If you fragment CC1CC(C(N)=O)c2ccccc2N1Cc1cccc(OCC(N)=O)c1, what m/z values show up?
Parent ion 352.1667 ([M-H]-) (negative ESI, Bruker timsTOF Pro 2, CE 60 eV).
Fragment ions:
HIGH, > 30 %: 105.059 106.042
MID, 5–30 %: 107.050 116.049 144.085 163.062
